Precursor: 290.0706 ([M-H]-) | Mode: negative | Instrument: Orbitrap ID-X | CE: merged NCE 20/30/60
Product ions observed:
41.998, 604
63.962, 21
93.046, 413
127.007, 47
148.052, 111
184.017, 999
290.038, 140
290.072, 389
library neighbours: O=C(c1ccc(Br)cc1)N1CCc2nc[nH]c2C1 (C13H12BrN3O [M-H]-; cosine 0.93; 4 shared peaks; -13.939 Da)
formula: C14H14ClN3O2
fragments: 184.017 C8H7ClNO2-, 93.046 C5H5N2-, 41.998 CNO-
groups: amide, methoxy, benzene ring, imidazole, aryl chloride
name: 5-(4-CHLORO-2-METHOXYBENZOYL)-4,5,6,7-TETRAHYDRO-1H-IMIDAZO[4,5-C]PYRIDINE
smiles: COc1cc(Cl)ccc1C(=O)N1CCc2nc[nH]c2C1
